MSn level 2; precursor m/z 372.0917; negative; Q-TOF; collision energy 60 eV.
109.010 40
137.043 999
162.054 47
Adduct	[M-H]-
Candidate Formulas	C10H19ClF2N7O2P (-1.3 ppm), C19H19NO5S (+1.6 ppm), C25H12FN3 (-6.8 ppm); 116 CHNOPSFCl formulas within 10 ppm
Formula	C19H19NO5S
Fragments	162.054 C9H8NO2-; 137.043 C8H9S-; 109.010 C6H5S-
Groups	ester; amide; benzene ring; thiophene
Smiles	c12cc(C(=O)OC(C)C(=O)Nc3ccc4c(c3)OCO4)sc1CCCC2
